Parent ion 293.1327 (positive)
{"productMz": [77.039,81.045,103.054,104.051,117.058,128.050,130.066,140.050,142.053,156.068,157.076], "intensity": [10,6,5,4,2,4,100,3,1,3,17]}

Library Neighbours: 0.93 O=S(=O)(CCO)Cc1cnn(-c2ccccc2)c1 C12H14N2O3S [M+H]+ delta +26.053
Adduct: [M+H]+
Formula: C15H20N2O2S
Smiles: CC(C)CCS(=O)(=O)Cc1cnn(-c2ccccc2)c1
Name: 4-[(3-methylbutanesulfonyl)methyl]-1-phenyl-1H-pyrazole
Instrument: Bruker timsTOF Pro 2
Collision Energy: 60 eV
Ccs: 176.2
